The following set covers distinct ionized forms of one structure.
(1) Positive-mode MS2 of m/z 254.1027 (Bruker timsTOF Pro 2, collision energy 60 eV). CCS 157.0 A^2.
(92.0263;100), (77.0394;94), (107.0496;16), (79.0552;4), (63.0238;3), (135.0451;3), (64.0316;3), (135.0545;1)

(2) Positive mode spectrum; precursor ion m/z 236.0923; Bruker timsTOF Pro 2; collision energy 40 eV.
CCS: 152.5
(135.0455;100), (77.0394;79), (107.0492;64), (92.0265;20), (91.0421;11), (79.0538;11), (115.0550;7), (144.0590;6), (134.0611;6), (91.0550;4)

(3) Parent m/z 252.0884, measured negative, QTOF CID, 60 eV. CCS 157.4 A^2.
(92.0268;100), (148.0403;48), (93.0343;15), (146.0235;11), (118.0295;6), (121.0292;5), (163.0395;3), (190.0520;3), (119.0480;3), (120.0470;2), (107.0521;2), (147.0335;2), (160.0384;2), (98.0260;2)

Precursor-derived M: 253.0954 from 254.1027 as [M+H]+, 253.0956 from 236.0923 as [M+H-H2O]+, 253.0957 from 252.0884 as [M-H]-.
Assigned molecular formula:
C12H15NO5
For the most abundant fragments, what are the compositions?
from the [M+H]+ precursor, 107.0496 C7H7O+; 92.0263 C6H4O+; 79.0552 C6H7+; 77.0394 C6H5+; 63.0238 C5H3+
What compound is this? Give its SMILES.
COc1cccc(C(=O)NCC(C)(O)C(=O)O)c1
Name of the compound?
2-hydroxy-3-[(3-methoxyphenyl)formamido]-2-methylpropanoic acid
